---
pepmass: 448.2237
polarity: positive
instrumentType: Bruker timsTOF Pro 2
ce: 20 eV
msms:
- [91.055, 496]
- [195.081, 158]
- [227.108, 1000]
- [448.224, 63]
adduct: [M+H]+
formula: C26H29N3O4
smiles: COc1cc(CN(C)C(=O)c2cc(N3CCOCC3)ccn2)ccc1OCc1ccccc1
name: N-{[4-(benzyloxy)-3-methoxyphenyl]methyl}-N-methyl-4-(morpholin-4-yl)pyridine-2-carboxamide
